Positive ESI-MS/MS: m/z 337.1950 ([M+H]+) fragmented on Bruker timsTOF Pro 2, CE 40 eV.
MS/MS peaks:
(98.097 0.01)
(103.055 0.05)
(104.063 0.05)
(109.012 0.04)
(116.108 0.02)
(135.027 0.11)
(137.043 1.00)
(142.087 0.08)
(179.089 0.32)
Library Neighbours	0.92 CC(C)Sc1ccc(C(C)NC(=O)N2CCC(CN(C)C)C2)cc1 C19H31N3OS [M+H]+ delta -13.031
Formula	C18H28N2O2S
Fragments	179.089 C11H15S+; 137.043 C8H9S+; 135.027 C8H7S+
Smiles	CC(C)Sc1ccc(C(C)NC(=O)N2CCC(CO)CC2)cc1
Name	4-(hydroxymethyl)-N-{1-[4-(propan-2-ylsulfanyl)phenyl]ethyl}piperidine-1-carboxamide
